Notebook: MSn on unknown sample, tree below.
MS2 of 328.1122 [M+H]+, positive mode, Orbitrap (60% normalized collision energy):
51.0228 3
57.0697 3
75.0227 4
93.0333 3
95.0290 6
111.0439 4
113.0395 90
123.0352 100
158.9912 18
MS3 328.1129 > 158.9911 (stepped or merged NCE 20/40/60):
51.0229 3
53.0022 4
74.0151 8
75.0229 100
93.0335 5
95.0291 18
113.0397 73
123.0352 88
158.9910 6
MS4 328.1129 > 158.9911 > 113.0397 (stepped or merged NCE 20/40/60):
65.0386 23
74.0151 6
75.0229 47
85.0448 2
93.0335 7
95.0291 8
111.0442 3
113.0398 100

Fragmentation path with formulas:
C14H19FN3O3S+ -(C8H15N3O)-> C6H4FO2S+
FORMULA: C14H18FN3O3S
SMILES: CN(Cc1noc(C(C)(C)C)n1)S(=O)(=O)c1ccc(F)cc1
